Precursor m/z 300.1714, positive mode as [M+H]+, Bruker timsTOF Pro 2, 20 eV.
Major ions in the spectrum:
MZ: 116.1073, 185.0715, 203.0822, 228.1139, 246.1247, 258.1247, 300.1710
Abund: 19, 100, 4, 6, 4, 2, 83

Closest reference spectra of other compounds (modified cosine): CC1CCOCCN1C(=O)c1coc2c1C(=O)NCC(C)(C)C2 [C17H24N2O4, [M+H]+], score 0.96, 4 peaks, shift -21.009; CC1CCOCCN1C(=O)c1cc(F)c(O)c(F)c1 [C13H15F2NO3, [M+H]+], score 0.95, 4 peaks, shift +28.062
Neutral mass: 299.1634
What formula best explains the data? C17H21N3O2
How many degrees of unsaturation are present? 9
Structure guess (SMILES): Cc1[nH]c(-c2ccccc2)nc1C(=O)N1CCOCCC1C
